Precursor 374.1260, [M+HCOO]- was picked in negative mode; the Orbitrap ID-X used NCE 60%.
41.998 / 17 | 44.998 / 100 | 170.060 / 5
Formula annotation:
C19H15N5O
Tentative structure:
O=C(NCc1cn(-c2cccnc2)nn1)c1cccc2ccccc12
